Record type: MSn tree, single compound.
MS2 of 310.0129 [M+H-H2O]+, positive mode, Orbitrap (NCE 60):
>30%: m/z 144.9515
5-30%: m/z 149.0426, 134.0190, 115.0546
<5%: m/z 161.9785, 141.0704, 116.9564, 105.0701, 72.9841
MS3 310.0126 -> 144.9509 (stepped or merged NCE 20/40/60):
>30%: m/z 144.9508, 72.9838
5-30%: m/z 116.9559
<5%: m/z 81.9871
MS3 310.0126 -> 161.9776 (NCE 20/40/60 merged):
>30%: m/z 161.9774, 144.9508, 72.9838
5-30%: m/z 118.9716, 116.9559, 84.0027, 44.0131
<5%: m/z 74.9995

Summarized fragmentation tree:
C14H13ClNOS2+ -(C9H11NS)-> C5H2ClOS+
C14H13ClNOS2+ -(C9H8S)-> C5H5ClNOS+
Determine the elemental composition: C14H14ClNO2S2. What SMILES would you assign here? O=C(NCC1(O)CCCc2sccc21)c1ccc(Cl)s1.
